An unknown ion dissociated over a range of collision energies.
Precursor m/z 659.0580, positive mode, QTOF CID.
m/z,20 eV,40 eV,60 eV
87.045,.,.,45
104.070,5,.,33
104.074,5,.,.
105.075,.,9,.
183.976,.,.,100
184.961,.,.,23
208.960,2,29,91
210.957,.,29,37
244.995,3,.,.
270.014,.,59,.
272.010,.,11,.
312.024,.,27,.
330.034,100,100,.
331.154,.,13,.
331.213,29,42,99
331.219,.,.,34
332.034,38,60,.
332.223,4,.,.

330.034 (C13H17BrNO4+) dominates at low energy and 183.976 (C7H7BrN+) at high energy.
Question: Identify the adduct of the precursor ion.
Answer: [2M+H]+
Question: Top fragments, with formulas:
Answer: 330.034 C13H17BrNO4+, 312.024 C13H15BrNO3+, 270.014 C11H13BrNO2+, 208.960 C9H6BrO+, 183.976 C7H7BrN+, 104.070 C4H10NO2+, 87.045 C4H7O2+
Question: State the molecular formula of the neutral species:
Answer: C13H16BrNO4
Question: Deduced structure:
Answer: COCCC(=O)NC(CC(=O)O)c1cccc(Br)c1
